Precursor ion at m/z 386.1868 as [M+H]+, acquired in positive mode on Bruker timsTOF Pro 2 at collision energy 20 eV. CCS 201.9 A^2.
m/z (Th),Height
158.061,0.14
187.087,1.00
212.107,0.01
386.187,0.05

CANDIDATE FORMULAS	C17H28F4NO2P (+0.4 ppm), C24H23N3O2 (+1.3 ppm), C14H24FN9OS (-3.5 ppm); 77 CHNOPSFCl formulas within 10 ppm
FORMULA	C24H23N3O2
GROUPS	methoxy; tertiary amine; benzene ring; pyridine; indole
SMILES	COc1ccc2[nH]cc(C3=CCN(Cc4cc5ccccc5[nH]c4=O)CC3)c2c1
